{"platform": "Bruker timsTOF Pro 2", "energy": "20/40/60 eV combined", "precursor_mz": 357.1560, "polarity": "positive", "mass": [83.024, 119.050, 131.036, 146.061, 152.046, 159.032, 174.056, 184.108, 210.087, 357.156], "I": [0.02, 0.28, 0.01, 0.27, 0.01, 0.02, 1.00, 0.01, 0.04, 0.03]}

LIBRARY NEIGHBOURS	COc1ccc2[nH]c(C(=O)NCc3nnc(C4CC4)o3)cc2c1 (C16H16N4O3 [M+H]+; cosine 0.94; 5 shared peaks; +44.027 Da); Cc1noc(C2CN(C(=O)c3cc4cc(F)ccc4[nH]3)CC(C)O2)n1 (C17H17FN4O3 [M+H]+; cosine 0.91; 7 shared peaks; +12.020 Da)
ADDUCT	[M+H]+
CANDIDATE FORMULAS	C18H20N4O4 (+0.8 ppm), C12H26Cl2N6O2 (-2.0 ppm), C11H17FN10O3 (+5.1 ppm), C13H26F2N4OS2 (-8.1 ppm), C14H30ClN2O2PS (+9.3 ppm); 70 CHNOPSFCl formulas within 10 ppm
FORMULA	C18H20N4O4
SMILES	COc1ccc2[nH]c(C(=O)N3CC(C)OC(c4nc(C)no4)C3)cc2c1
NAME	5-methoxy-2-[(2R,6R)-2-methyl-6-(3-methyl-1,2,4-oxadiazol-5-yl)morpholine-4-carbonyl]-1H-indole
